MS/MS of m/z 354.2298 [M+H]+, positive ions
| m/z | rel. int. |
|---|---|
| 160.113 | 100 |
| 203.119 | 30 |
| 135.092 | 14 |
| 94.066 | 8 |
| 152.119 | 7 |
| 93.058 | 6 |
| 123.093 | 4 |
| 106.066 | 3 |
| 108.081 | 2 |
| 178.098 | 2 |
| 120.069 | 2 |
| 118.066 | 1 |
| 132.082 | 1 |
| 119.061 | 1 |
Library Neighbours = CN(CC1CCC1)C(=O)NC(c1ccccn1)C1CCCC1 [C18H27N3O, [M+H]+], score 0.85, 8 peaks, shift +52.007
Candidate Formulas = C17H36FNOS2 (+0.8 ppm), C20H27N5O (+2.7 ppm), C15H33FN3O3P (-5.2 ppm), C17H37ClNO2P (-7.1 ppm), C13H32N5O4P (+9.4 ppm); 21 CHNOPSFCl formulas within 10 ppm
Formula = C20H27N5O
Precursor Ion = C20H28N5O+
Name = 3-[(4-cyclopropyl-1-methyl-1H-pyrazol-5-yl)methyl]-1-{2-[(pyridin-2-yl)methyl]cyclopentyl}urea
Smiles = Cn1ncc(C2CC2)c1CNC(=O)NC1CCCC1Cc1ccccn1
Instrument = Bruker timsTOF Pro 2
Collision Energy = 40 eV
Ccs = 184.0
